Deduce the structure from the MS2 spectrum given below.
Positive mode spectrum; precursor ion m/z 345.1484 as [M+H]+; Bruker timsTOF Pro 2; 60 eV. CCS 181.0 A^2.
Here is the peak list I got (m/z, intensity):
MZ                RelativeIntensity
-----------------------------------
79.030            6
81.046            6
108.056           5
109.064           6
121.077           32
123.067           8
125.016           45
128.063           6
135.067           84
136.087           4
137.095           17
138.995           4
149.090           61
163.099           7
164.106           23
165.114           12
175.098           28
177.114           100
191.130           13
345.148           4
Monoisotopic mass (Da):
344.1404
Can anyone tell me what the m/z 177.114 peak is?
C9H13N4+
Interpret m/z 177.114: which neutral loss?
C9H9ClO
Elemental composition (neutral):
C18H21ClN4O
Ring/double-bond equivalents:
10
Substructures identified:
alcohol; aniline nitrogen; benzene ring; pyrrolidine; pyrimidine; aryl chloride
Canonical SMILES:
OC1CCN(c2cc(N3CCCC3)ncn2)C1c1ccc(Cl)cc1
